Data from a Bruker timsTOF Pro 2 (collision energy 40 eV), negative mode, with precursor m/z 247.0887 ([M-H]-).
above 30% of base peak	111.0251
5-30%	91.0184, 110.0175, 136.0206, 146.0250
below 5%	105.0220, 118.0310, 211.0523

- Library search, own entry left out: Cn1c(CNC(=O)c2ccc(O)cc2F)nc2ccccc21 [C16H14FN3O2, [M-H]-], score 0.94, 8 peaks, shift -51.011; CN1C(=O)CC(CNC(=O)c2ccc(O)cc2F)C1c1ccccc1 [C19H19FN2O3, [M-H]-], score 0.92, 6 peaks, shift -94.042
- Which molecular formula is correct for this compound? C13H13FN2O2
- Annotated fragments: 211.0523 C12H7N2O2-, 146.0250 C8H4NO2-, 136.0206 C7H3FNO-, 111.0251 C6H4FO-, 110.0175 C6H3FO-, 105.0220 C6H3NO-, 91.0184 C6H3O-
- Detected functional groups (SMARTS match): amide, phenol, benzene ring, aryl fluoride
- Predicted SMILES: Cn1ccc(CNC(=O)c2ccc(O)cc2F)c1
